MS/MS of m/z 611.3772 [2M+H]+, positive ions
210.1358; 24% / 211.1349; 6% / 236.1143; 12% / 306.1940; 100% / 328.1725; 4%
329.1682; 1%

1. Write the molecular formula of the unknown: C15H23N5O2
2. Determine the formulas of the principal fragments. 306.1940 C15H24N5O2+, 236.1143 C10H14N5O2+, 210.1358 C9H16N5O+
3. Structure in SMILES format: n1[nH]c(C(=O)NC)nc1C1CCN(C(=O)CC2CC2C)CC1
4. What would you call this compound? N-methyl-3-{1-[2-(2-methylcyclopropyl)acetyl]piperidin-4-yl}-1H-1,2,4-triazole-5-carboxamide
5. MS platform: Bruker timsTOF Pro 2
6. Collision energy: 40 eV
7. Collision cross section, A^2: 236.2
